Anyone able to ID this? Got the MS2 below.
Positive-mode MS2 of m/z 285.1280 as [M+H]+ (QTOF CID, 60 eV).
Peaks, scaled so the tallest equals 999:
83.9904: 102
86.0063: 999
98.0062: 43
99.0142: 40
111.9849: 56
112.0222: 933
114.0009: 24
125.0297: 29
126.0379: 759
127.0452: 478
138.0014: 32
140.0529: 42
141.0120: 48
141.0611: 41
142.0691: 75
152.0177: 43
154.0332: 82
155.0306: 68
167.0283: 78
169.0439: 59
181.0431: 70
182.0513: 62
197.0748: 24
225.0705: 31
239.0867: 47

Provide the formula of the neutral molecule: C13H20N2O3S
Please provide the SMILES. CC(C)(C)c1ncc(C(=O)NCC2(CO)COC2)s1
